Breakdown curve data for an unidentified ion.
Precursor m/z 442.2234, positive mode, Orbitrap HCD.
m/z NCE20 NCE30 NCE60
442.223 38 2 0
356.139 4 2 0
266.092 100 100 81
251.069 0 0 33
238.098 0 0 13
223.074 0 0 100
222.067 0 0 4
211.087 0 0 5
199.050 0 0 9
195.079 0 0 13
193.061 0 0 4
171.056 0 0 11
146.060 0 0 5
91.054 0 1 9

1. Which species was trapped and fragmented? [M+H]+
2. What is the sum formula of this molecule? C26H27N5O2
3. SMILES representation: COc1ccc(-n2ncc(C(=O)N3CCN(Cc4ccccc4)CC3)c2-n2cccc2)cc1
